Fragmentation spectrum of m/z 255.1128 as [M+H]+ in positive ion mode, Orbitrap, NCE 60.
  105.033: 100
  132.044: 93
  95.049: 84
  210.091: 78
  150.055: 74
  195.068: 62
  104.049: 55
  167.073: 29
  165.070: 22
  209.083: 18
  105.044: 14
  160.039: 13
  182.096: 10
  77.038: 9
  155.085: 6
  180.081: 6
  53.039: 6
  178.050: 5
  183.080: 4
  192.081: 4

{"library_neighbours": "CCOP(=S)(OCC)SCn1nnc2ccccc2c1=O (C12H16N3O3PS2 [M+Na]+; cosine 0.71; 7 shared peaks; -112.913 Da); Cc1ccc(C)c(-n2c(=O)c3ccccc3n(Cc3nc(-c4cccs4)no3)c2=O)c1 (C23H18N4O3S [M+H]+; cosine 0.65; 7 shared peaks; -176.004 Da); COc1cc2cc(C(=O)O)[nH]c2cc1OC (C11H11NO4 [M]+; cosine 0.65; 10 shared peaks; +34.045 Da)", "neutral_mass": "254.1055", "candidate_formulas": "C15H14N2O2 (0.0 ppm), C6H16FN6O2P (-0.5 ppm), C10H15ClN6 (+3.4 ppm), C9H20Cl2N4 (-3.9 ppm); 10 CHNOPSFCl formulas within 5 ppm", "formula": "C15H14N2O2", "fragments": "210.091 C14H12NO+; 132.044 C8H6NO+; 105.033 C7H5O+", "diagnostic_ions": "105.033 = benzoyl, 77.038 = phenyl", "class": "Benzenoids > Benzene and substituted derivatives > Benzophenones", "groups": "amide, ketone, aniline nitrogen, benzene ring", "smiles": "NC(=O)Cc1cccc(C(=O)c2ccccc2)c1N", "name": "Nepafenac"}
